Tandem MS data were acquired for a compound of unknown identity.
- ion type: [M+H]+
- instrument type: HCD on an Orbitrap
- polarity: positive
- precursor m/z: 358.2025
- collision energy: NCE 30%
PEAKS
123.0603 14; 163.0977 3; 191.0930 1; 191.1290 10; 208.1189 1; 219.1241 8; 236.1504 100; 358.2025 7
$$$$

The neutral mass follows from [M+H]+ as 358.2025 - 1.0073 = 357.1952 Da.
Searched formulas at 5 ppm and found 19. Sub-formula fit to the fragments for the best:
C14H27N7O2S +1.5 ppm, 90%
C19H32FNS2 -2.2 ppm, 90%
C19H24FN5O -3.5 ppm, 100%
C14H27N7O2S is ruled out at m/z 123.0603, a fragment that C19H24FN5O explains as C8H8F+.
Assigned: C19H24FN5O; ppm error -3.5; rings + double bonds 10.
Subformula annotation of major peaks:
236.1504 C11H18N5O+, loss of C8H7F
219.1241 C11H15N4O+, loss of C8H10FN
191.1290 C10H15N4+, loss of C9H10FNO
163.0977 C8H11N4+, loss of C11H14FNO
123.0603 C8H8F+, loss of C11H17N5O
Hit: 4-[(3R)-3-{[1-(2-fluorophenyl)ethyl]amino}pyrrolidin-1-yl]-5,6-dimethylpyrimidine-2-carboxamide, C19H24FN5O, NC(=O)c1nc(C)c(C)c(N2CCC(NC(C)c3ccccc3F)C2)n1
